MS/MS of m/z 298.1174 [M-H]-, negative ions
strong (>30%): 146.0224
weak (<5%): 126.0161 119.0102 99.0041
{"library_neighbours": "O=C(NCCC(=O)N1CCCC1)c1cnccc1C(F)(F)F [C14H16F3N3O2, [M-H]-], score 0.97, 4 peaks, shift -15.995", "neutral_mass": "299.1245", "formula": "C14H16F3N3O", "rdbe": "7", "smiles": "O=C(NC1CC12CCNCC2)c1cnccc1C(F)(F)F", "name": "N-{6-azaspiro[2.5]octan-1-yl}-4-(trifluoromethyl)pyridine-3-carboxamide", "instrument": "Bruker timsTOF Pro 2", "collision_energy": "40 eV", "ccs": "163.8"}
